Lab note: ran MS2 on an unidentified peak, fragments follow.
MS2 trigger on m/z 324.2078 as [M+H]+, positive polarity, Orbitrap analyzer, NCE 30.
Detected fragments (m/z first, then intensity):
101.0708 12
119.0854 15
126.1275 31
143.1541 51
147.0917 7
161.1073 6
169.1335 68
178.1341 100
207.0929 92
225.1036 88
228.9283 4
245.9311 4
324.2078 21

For [M+H]+ the neutral molecule weighs 324.2078 - 1.0073 = 323.2005.
Tolerance 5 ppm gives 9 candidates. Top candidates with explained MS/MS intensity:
C17H26FN3O2 -1.2 ppm, 98%
C20H25N3O +2.4 ppm, 61%
C18H30NO2P -2.8 ppm, 47%
C10H23F2N9O +3.6 ppm, 53%
C17H26FN3O2 is favoured by the fragmentation data (-1.2 ppm; RDBE 6).
Top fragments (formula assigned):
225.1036 C11H14FN2O2+, loss of C6H13N
207.0929 C11H12FN2O+, loss of C6H15NO
178.1341 C10H16N3+, loss of C7H11FO2
169.1335 C9H17N2O+, loss of C8H10FNO
143.1541 C8H19N2+, loss of C9H8FNO2
Solution: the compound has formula C17H26FN3O2 and SMILES CN(CCNC(=O)NCC(O)c1cccc(F)c1)C1CCCC1.
